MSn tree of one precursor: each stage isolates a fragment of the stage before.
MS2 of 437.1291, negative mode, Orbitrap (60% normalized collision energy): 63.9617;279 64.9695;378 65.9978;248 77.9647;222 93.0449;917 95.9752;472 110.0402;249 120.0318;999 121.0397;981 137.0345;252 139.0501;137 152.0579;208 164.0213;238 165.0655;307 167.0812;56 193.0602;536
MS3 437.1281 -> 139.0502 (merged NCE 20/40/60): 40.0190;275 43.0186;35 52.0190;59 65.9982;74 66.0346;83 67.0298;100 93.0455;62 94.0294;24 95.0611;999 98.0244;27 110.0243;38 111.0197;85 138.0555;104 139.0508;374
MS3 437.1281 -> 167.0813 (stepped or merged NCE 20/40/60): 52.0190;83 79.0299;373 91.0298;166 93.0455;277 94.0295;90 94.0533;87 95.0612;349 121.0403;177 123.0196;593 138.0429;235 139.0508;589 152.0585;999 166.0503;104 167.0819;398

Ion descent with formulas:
C19H22FN4O5S- -(C13H15FN2O3S)-> C6H7N2O2-
C19H22FN4O5S- -(C11H11FN2O3S)-> C8H11N2O2-
Adduct: [M-H]-
Formula: C19H23FN4O5S
Smiles: CCOC(=O)C1=CN(CC(=O)N2CCN(c3ccc(F)cc3)CC2)S(=O)(=O)N=C1C
